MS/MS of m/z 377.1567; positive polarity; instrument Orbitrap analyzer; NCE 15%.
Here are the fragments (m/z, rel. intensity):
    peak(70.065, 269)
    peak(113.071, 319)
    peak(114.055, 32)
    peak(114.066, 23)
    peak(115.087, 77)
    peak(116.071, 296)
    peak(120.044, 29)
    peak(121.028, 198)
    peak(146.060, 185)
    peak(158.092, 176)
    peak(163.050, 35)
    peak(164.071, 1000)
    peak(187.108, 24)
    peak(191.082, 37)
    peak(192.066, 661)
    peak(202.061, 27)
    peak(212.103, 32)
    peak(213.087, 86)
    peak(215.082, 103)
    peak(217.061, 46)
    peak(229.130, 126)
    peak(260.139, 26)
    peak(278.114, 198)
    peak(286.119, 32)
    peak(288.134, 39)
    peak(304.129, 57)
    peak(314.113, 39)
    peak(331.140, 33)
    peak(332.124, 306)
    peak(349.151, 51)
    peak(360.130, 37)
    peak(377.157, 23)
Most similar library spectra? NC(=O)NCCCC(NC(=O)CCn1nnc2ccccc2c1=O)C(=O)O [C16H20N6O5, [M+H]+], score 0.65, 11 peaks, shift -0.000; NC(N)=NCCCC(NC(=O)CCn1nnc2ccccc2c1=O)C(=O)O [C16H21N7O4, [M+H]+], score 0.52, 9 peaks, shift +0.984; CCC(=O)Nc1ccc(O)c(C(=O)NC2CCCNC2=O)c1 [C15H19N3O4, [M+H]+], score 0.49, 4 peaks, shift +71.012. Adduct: [M+H]+. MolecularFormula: C16H20N6O5. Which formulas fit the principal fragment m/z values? 116.071 C5H10NO2+, 113.071 C5H9N2O+, 70.065 C4H8N+. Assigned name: N~5~-carbamoyl-N~2~-((2S)-2-(4-oxo-1,2,3-benzotriazin-3(4H)-yl)propanoyl)-L-ornithine. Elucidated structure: CC(C(=O)NC(CCCNC(N)=O)C(=O)O)n1nnc2ccccc2c1=O.
